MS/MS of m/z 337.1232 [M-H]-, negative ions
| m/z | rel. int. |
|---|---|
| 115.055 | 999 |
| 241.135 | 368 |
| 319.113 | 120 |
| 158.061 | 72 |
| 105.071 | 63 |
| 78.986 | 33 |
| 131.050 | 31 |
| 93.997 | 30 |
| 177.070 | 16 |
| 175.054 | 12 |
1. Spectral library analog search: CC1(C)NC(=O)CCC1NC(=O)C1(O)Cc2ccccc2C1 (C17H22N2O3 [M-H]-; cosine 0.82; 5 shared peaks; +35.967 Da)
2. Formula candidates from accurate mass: C16H22N2O4S (+1.3 ppm), C14H24F2N2OS2 (+2.0 ppm), C11H22F4N2O3S (+5.2 ppm), C10H22ClF3N4O3 (-8.2 ppm), C13H26N2O4S2 (-8.6 ppm); 65 CHNOPSFCl formulas within 10 ppm
3. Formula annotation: C16H22N2O4S
4. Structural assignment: CS(=O)(=O)N1CCC(CNC(=O)C2(O)Cc3ccccc3C2)C1
5. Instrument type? Bruker timsTOF Pro 2
6. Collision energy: 40 eV
7. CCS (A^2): 179.7
